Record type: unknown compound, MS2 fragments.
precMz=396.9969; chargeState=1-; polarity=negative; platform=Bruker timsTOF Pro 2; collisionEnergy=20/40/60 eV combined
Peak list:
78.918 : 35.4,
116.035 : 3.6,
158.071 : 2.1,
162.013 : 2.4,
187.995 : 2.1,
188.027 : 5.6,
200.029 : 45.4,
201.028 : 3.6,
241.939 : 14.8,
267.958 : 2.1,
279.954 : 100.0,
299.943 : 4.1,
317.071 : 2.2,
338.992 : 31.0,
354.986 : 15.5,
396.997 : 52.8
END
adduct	[M-H]-
neutral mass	398.0048
precursor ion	C14H14BrN4O3S-
fragments	354.986 C12H12BrN4O2S-; 338.992 C12H12BrN4OS-; 299.943 C9H7BrN3O2S-; 279.954 C10H7BrN3S-; 241.939 C7H5BrN3S-; 200.029 C10H6N3S-; 78.918 Br-
neutral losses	C2H2O (ketene) to 354.986
diagnostic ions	78.918 = bromide
formula	C14H15BrN4O3S
rdbe	9
groups	amide; thiophene; pyrazole; aryl bromide
smiles	CC(=O)N1CC(OCC(=O)Nc2cc(-c3ccc(Br)s3)n[nH]2)C1
